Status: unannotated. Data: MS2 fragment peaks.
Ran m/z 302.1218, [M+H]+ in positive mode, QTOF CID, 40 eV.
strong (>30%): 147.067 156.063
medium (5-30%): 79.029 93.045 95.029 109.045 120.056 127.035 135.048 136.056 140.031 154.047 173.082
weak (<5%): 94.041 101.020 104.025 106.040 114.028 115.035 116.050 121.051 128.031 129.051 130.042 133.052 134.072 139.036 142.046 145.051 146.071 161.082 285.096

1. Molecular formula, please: C15H13F2N5
2. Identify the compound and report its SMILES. N#Cc1nccnc1N1CCN(c2cc(F)ccc2F)CC1
3. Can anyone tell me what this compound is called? 3-[4-(2,5-difluorophenyl)piperazin-1-yl]pyrazine-2-carbonitrile
